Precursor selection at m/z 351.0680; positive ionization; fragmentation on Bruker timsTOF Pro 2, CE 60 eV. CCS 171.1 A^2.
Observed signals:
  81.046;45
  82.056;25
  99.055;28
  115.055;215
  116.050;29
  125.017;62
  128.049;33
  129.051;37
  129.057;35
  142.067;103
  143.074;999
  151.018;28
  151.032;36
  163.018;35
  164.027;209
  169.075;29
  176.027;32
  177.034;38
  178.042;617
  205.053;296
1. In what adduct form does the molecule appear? [M+H]+
2. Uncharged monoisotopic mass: 350.0604
3. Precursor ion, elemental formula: C15H16ClN4O2S+
4. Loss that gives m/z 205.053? C4H6N2O2S
5. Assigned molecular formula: C15H15ClN4O2S
6. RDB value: 10
7. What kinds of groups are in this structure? sulfonamide; benzene ring; indole; pyrazole; aryl chloride
8. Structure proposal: Cn1cc(S(=O)(=O)N2CCn3c(cc4ccc(Cl)cc43)C2)cn1
